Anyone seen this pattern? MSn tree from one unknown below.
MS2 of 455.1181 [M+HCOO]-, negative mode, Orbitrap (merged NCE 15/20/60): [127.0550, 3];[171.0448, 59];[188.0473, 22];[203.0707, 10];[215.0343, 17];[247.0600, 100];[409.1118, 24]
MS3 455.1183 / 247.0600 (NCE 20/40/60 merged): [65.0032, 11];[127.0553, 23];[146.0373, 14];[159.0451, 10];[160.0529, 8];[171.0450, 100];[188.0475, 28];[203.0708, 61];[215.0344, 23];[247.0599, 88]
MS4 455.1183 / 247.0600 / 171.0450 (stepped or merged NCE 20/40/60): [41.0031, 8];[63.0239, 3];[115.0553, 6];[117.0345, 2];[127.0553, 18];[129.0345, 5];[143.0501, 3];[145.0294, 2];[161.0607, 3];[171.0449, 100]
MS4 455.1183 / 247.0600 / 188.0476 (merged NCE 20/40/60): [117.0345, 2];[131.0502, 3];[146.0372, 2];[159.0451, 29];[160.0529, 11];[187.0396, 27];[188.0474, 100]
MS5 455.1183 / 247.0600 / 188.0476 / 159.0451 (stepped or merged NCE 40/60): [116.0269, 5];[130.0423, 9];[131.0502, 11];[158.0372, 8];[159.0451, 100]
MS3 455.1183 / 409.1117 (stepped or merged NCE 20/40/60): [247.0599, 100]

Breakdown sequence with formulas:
C20H23O12-, minus C7H12O7 gives C13H11O5-, minus C2H4O3 gives C11H7O2-
C20H23O12-, minus C7H12O7 gives C13H11O5-, minus C2H3O2 gives C11H8O3-, minus CHO gives C10H7O2-
C20H23O12-, minus CH2O2 gives C19H21O10-
Formula: C19H22O10
Smiles: COc1cc(-c2c(C)cc(O)cc2OC2OC(CO)C(O)C(O)C2O)oc(=O)c1
Name: Aloenin
Reported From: Aloe arborescens, Aloe vera, Aloe nyeriensis and others
